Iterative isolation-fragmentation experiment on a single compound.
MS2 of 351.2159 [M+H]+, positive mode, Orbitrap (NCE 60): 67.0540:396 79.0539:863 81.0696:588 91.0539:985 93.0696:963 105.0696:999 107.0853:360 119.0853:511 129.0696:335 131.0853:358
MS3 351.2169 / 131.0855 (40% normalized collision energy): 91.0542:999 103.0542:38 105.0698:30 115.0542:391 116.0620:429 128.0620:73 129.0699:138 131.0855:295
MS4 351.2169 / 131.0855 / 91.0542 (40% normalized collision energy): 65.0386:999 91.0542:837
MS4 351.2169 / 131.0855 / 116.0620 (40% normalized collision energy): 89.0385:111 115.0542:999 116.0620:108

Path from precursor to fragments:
C20H31O5+, minus C10H20O5 gives C10H11+, minus C3H4 gives C7H7+
C20H31O5+, minus C10H20O5 gives C10H11+, minus CH3 gives C9H8+
1. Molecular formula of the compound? C20H30O5
2. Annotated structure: CCC=CCC1=C(CCCCC(CCC(=O)O)OC(C)=O)CCC1=O
